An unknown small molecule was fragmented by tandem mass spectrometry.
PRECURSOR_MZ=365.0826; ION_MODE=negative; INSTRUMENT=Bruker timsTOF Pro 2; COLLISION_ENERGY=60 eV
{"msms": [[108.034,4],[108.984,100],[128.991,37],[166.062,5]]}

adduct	[M-H]-
formula	C16H16ClFN4O3
smiles	Cn1nc(C(=O)N2CCN(C(=O)c3ccc(Cl)cc3F)CC2)cc1O
